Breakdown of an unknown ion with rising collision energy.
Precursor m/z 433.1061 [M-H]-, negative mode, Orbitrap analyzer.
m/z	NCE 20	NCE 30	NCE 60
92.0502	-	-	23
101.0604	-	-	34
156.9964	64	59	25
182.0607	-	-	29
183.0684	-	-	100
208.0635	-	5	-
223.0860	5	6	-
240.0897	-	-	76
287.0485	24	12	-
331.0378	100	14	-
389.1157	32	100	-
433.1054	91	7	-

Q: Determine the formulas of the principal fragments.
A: 389.1157 C19H21N2O5S-, 331.0378 C15H11N2O5S-, 287.0485 C14H11N2O3S-, 156.9964 C6H5O3S-, 101.0604 C5H9O2-, 92.0502 C6H6N-
Q: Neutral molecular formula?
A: C20H22N2O7S
Q: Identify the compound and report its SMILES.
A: CC(C)(C)C(=O)Oc1ccc(S(=O)(=O)Nc2ccccc2C(=O)NCC(=O)O)cc1
Q: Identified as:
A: Sivelestat
